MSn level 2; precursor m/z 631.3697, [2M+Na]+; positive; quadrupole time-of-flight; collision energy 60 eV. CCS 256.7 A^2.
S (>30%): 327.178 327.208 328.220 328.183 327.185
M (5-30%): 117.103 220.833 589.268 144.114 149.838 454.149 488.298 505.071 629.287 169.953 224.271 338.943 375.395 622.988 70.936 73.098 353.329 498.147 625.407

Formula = C16H24N4O2
Precursor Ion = C32H48N8NaO4+
Name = 3-{1-[(5-ethyl-1,3-oxazol-2-yl)methyl]-3,5-dimethyl-1H-pyrazol-4-yl}-4-methylmorpholine
Smiles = CCc1cnc(Cn2nc(C)c(C3COCCN3C)c2C)o1
